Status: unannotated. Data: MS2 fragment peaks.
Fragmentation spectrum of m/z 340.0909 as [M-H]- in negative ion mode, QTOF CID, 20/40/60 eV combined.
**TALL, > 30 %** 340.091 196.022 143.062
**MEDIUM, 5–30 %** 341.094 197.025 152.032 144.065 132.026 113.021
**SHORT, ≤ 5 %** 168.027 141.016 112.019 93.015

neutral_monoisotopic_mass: 341.0976. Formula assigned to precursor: C18H12F2N3O2-. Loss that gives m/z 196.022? C9H8N2. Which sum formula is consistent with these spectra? C18H13F2N3O2. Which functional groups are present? amide; benzene ring; pyridine; aryl fluoride. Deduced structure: O=C(CNC(=O)c1ccc(F)c(F)c1)Nc1ccc2ncccc2c1.
